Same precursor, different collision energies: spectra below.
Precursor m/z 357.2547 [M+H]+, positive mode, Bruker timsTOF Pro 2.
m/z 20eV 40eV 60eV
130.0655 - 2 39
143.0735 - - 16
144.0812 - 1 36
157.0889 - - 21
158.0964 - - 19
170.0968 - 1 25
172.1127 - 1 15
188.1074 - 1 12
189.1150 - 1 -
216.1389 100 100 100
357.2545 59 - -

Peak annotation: 216.1389 C14H18NO+; 188.1074 C12H14NO+; 172.1127 C12H14N+; 170.0968 C12H12N+; 158.0964 C11H12N+; 157.0889 C11H11N+; 144.0812 C10H10N+; 143.0735 C10H9N+. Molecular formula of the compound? C22H32N2O2. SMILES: CC1CCC(NC(=O)C(C)N2CC3(CCOCC3)c3ccccc32)CC1.
